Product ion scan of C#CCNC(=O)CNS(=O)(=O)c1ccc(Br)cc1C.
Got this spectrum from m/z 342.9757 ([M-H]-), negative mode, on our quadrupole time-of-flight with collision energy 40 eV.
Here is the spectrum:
247.9387:1000 <C7H7BrNO2S->
232.9281:481 <C7H6BrO2S->
183.9758:33
168.9654:519 <C7H6Br->
82.0295:34 <C4H4NO->
78.9186:863 <Br->
